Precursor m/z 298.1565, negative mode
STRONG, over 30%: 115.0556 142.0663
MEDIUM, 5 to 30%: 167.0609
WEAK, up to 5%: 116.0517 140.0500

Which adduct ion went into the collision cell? [M-H]-. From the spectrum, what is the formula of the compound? C17H21N3O2. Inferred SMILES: NC1CC(O)C(CNC(=O)c2ccc(-c3ccccc3)[nH]2)C1. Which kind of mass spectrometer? Bruker timsTOF Pro 2. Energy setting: 60 eV. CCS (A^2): 179.2.
